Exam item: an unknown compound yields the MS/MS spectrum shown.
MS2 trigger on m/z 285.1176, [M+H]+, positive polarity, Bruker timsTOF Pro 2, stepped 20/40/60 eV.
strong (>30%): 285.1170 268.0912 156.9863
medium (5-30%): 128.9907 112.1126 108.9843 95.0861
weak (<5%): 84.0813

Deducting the [M+H]+ adduct from the precursor gives 285.1176 - 1.0073 = 284.1103 Da.
formula_candidates=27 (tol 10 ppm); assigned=C14H18ClFN2O; error=+4.1 ppm; rdbe=6
Fragment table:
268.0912 C14H16ClFNO+, loss of ammonia (H3N)
156.9863 C7H3ClFO+, loss of C7H16N2
128.9907 C6H3ClF+, loss of C8H16N2O
112.1126 C7H14N+, loss of C7H5ClFNO
108.9843 C6H2Cl+, loss of C8H17FN2O
95.0861 C7H11+, loss of C7H8ClFN2O
Annotated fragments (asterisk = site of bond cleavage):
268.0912 *C(C)C1CCCCN1C(=O)c1ccc(Cl)cc1F
156.9863 *C(=O)c1ccc(Cl)cc1F
128.9907 *c1ccc(Cl)cc1F
108.9843 *c1ccc(Cl)cc1*
It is 1-[1-(4-chloro-2-fluorobenzoyl)piperidin-2-yl]ethan-1-amine, C14H18ClFN2O; SMILES string CC(N)C1CCCCN1C(=O)c1ccc(Cl)cc1F.
